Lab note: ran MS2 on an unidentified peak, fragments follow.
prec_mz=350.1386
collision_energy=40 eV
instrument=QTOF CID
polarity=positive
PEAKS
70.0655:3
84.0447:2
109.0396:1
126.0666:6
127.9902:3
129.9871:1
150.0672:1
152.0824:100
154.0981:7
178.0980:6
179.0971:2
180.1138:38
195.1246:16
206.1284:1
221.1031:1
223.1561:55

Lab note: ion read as [M+H]+, so M = 350.1386 - 1.0073 = 349.1313 Da.
10 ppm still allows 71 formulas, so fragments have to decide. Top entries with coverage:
C11H17F2N7O4 +0.9 ppm, 100%
C13H23N3O6S +1.6 ppm, 100%
C14H19N7O2S -2.2 ppm, 100%
C16H20ClN5O2 +2.2 ppm, 99%
Both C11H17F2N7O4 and C16H20ClN5O2 rationalize the MS/MS pattern to the same extent, and the correct formula is C16H20ClN5O2 (+2.2 ppm, RDBE 9).
Consistent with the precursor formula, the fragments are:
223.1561 C11H19N4O+, loss of C5H2ClNO
195.1246 C9H15N4O+, loss of C7H6ClNO
180.1138 C9H14N3O+, loss of C7H7ClN2O
178.0980 C9H12N3O+, loss of C7H9ClN2O
154.0981 C7H12N3O+, loss of C9H9ClN2O
152.0824 C7H10N3O+, loss of C9H11ClN2O
127.9902 C5H3ClNO+, loss of C11H18N4O
Q: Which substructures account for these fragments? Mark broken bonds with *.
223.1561 *N1CCN(c2nc(C)cc(OCC)n2)CC1
195.1246 *Oc1cc(C)nc(N2CCN(*)CC2)n1
154.0981 *N(*)c1nc(C)cc(OCC)n1
152.0824 *N(*)c1nc(C)cc(OCC)n1
The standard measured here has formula C16H20ClN5O2 and structure C1CN(c2nc(C)cc(OCC)n2)CCN1C(=O)c1cc(Cl)c[nH]1.
